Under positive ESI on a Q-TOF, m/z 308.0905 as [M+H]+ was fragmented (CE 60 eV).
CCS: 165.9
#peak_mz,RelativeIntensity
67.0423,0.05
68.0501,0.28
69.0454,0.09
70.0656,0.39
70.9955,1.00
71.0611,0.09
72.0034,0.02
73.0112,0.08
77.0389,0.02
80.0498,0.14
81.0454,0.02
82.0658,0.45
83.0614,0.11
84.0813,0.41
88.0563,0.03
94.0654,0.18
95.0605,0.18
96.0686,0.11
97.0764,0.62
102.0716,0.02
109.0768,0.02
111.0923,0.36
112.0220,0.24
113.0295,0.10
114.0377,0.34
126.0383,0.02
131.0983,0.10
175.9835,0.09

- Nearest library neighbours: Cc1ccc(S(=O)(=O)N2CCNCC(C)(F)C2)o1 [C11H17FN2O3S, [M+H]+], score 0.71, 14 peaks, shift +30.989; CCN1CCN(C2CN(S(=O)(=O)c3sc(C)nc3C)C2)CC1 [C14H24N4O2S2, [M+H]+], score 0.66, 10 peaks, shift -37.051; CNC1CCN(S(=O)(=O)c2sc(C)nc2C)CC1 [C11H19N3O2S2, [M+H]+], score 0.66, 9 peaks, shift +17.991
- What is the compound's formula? C11H18FN3O2S2
- Report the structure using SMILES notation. Cc1nc(C)c(S(=O)(=O)N2CCNCC(C)(F)C2)s1
